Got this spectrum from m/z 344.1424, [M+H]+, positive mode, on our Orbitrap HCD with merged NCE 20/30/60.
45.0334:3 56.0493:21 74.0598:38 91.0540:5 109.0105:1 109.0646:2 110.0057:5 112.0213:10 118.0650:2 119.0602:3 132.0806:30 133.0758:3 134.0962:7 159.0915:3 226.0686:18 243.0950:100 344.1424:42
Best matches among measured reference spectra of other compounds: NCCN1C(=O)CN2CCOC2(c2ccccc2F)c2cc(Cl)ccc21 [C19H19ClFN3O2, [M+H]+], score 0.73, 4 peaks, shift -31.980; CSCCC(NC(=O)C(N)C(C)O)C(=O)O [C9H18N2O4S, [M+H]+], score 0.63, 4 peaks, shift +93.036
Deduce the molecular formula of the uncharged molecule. C18H21N3O2S
Can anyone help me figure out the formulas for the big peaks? 243.0950 C14H15N2S+, 226.0686 C14H12NS+, 132.0806 C9H10N+, 74.0598 C3H8NO+, 56.0493 C3H6N+
Note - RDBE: 10
Structure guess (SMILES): Cc1ccc(C2=NN(C(=O)CNCCO)C(c3cccs3)C2)cc1
